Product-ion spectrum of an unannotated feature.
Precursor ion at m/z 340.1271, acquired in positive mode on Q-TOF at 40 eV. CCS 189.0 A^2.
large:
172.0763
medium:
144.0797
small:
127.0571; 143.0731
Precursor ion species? [M+Na]+
Give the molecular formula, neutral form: C16H19N3O4
List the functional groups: ester; amide; imide; aniline nitrogen; urea; benzene ring
Which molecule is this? 2-[(ethylcarbamoyl)amino]-2-oxoethyl 4-(2,5-dihydro-1H-pyrrol-1-yl)benzoate
Output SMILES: CCNC(=O)NC(=O)COC(=O)c1ccc(N2CC=CC2)cc1
